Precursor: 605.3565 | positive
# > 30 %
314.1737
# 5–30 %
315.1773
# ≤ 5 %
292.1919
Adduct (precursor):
[2M+Na]+
What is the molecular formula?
C17H25NO3
The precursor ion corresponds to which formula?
C34H50N2NaO6+
Label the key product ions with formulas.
314.1737 C17H25NNaO3+
MS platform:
Bruker timsTOF Pro 2
Collision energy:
20 eV
CCS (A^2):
260.8
